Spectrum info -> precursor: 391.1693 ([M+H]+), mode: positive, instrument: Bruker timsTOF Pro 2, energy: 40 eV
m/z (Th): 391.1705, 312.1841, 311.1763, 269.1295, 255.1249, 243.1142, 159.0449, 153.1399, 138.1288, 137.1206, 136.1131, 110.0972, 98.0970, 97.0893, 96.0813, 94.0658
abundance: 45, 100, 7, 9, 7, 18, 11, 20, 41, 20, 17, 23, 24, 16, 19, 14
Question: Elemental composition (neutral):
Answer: C20H26N2O4S
Question: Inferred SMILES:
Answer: CN1C2CCCC1CC(NC(=O)c1oc3ccccc3c1CS(C)(=O)=O)C2
